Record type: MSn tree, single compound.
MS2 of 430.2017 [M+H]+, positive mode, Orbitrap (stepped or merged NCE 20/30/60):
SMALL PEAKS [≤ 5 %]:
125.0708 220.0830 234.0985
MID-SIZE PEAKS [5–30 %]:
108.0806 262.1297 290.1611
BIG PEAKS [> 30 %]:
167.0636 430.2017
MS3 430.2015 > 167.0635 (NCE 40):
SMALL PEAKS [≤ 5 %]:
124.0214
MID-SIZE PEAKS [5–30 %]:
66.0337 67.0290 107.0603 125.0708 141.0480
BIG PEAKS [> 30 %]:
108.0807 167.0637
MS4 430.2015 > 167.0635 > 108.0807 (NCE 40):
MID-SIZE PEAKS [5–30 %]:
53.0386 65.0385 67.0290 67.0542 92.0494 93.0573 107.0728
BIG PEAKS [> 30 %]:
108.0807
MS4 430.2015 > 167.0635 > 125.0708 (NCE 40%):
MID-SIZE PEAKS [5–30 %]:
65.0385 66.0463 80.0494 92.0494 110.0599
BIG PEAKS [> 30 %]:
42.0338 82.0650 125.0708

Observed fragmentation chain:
C20H28N7O2S+ -(C12H17N5O2)-> C8H11N2S+ -(CHNS)-> C7H10N+
Question: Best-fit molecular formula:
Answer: C20H27N7O2S
Question: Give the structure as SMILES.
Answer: Cc1cc(C)nc(SCCn2c(N3CCC(C)CC3)nc3c2c(=O)[nH]c(=O)n3C)n1
